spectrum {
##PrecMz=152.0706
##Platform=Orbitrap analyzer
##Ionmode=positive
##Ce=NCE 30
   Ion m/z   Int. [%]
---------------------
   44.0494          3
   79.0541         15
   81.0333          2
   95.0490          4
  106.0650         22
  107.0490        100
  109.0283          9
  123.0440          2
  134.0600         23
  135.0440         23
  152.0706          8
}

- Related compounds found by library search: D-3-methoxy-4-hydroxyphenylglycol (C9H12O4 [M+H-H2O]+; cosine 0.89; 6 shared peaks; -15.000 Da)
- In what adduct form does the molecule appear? [M+H-H2O]+
- Predicted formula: C8H11NO3
- Precursor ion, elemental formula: C8H10NO2+
- Exercise: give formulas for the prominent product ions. 135.0440 C8H7O2+; 134.0600 C8H8NO+; 107.0490 C7H7O+
- Detected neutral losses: H3N (ammonia) to 135.0440; H2O (water) to 134.0600
- Chemical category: Benzenediols
- Biosynthetic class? Alkaloids / Tyrosine alkaloids / Phenylethylamines
- Give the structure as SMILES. NCC(O)c1ccc(O)c(O)c1
- Exam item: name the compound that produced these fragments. norepinephrine
- Reported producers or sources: Vicia faba, Portulaca oleracea, Homo sapiens and others
